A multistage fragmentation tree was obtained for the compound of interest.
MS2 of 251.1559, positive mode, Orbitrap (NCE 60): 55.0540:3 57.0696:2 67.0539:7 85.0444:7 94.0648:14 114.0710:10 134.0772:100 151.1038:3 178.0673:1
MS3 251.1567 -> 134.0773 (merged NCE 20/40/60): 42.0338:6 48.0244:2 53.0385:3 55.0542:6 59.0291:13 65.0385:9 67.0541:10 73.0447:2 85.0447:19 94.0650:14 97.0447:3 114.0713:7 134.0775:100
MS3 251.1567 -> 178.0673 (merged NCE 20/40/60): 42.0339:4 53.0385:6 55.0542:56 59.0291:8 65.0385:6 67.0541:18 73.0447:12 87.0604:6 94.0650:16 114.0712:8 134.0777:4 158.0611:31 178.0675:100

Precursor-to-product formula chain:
C11H21F2N2O2+ -(C5H11NO2)-> C6H10F2N+
C11H21F2N2O2+ -(C4H11N)-> C7H10F2NO2+
Adduct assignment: [M+H]+
What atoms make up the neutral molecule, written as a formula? C11H20F2N2O2
2D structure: CC(C)(C)OC(=O)NCC1CCC(F)(F)CN1
